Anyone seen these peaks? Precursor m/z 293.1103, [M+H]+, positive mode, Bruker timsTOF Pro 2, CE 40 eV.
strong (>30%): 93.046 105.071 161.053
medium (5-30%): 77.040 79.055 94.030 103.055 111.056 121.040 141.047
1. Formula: C15H14F2N2O2
2. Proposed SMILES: Cc1ccc(CC(=O)Nc2ncccc2OC(F)F)cc1
